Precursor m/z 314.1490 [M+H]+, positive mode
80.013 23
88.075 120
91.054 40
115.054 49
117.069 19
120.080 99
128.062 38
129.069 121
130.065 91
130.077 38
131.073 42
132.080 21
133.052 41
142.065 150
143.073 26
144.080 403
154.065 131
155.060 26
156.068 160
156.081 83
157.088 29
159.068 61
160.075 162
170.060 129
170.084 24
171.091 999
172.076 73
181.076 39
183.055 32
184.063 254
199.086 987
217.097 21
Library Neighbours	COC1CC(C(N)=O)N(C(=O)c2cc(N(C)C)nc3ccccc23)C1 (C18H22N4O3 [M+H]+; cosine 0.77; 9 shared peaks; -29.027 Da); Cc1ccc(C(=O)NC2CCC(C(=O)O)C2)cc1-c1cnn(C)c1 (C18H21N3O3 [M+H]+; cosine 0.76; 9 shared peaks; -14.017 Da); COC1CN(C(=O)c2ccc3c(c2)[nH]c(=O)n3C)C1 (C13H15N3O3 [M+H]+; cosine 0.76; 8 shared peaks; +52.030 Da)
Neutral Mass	313.1426
Formula	C17H19N3O3
Fragments	199.086 C12H11N2O+, 184.063 C11H8N2O+, 181.076 C12H9N2+, 171.091 C11H11N2+, 170.060 C11H8NO+, 156.068 C10H8N2+, 91.054 C7H7+, 88.075 C4H10NO+
Groups	amide; benzene ring; morpholine
Smiles	Cc1ccccc1-c1ccc(=O)n(CC(=O)N2CCOCC2)n1
Instrument	Orbitrap ID-X
Collision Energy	60% (normalized)
